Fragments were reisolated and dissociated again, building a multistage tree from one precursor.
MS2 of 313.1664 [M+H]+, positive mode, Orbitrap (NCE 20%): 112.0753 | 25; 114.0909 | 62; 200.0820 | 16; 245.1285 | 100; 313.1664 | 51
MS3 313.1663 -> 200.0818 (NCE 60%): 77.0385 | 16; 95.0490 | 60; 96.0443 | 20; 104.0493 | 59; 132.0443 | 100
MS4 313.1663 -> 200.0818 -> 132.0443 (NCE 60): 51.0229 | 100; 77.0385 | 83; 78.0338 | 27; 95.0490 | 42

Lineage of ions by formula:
C17H21N4O2+ -(C6H11NO)-> C11H10N3O+ -(C3H4N2)-> C8H6NO+
Formula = C17H20N4O2
Smiles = O=C(Nc1cccc(Cn2cccn2)c1)N1C2CCC1COC2
